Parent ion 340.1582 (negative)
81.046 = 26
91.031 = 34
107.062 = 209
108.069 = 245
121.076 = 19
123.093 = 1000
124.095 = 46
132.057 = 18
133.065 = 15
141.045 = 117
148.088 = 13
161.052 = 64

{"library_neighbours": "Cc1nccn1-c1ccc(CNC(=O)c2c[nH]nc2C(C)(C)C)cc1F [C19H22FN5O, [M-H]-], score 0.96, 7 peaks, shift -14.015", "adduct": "[M-H]-", "candidate_formulas": "C18H20FN5O (+0.8 ppm), C20H24ClN3 (-1.2 ppm), C10H24FN7O3S (+2.8 ppm), C12H22F3N5O3 (-5.9 ppm), C12H25ClFN5O3 (+7.3 ppm); 37 CHNOPSFCl formulas within 10 ppm", "formula": "C18H20FN5O", "fragments": "141.045 C9H5N2-, 123.093 C7H11N2-, 107.062 C6H7N2-", "groups": "amide, benzene ring, imidazole, pyrazole, aryl fluoride", "smiles": "Cc1n[nH]c(C(C)C)c1C(=O)NCc1ccc(-n2ccnc2)c(F)c1", "instrument": "Bruker timsTOF Pro 2", "collision_energy": "60 eV", "ccs": "192.2"}
